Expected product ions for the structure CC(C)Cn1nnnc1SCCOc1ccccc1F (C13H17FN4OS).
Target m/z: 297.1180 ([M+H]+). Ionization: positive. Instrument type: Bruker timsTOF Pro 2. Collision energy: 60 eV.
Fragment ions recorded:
#Mass;abundance
75.0235;43
83.0295;38
86.0062;27
91.0549;85
95.0300;100
109.0458;93
115.0022;23
Collision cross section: 163.5
